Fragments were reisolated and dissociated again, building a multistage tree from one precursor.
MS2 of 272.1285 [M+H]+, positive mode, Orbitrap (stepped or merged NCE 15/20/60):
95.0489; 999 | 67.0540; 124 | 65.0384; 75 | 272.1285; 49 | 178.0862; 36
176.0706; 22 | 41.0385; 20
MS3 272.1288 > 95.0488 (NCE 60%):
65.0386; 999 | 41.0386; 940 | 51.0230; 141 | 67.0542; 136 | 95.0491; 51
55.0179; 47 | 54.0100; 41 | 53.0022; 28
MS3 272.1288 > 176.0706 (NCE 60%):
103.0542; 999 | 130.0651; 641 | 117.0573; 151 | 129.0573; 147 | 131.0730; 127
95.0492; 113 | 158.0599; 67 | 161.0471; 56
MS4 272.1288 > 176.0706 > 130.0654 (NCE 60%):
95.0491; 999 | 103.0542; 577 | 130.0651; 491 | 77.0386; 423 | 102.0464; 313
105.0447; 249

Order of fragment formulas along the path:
C16H18NO3+ -(C10H11NO2)-> C6H7O+
C16H18NO3+ -(C6H8O)-> C10H10NO2+ -(CH2O2)-> C9H8N+
formula: C16H17NO3
smiles: Cc1ccoc1CN1CCc2c(cccc2C(=O)O)C1
